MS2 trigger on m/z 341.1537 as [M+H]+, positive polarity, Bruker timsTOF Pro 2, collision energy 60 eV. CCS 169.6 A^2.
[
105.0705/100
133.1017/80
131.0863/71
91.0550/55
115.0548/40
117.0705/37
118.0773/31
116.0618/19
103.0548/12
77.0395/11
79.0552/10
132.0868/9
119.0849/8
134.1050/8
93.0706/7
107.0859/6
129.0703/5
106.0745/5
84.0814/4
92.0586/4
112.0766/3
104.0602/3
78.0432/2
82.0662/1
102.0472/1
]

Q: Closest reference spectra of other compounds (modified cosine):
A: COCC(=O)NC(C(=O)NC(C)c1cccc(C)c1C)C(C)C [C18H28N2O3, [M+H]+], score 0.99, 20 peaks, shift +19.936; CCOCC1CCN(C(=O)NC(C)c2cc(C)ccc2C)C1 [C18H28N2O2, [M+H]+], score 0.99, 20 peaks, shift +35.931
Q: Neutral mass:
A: 340.1457
Q: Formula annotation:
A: C16H24N2O4S
Q: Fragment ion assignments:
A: 133.1017 C10H13+, 131.0863 C10H11+, 118.0773 C9H10+, 117.0705 C9H9+, 115.0548 C9H7+, 105.0705 C8H9+, 103.0548 C8H7+, 91.0550 C7H7+
Q: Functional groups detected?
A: carboxylic acid, sulfonamide, benzene ring, piperidine
Q: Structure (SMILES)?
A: C(Cc1c(C)cccc1C)NS(=O)(=O)N1CCC(C(=O)O)CC1
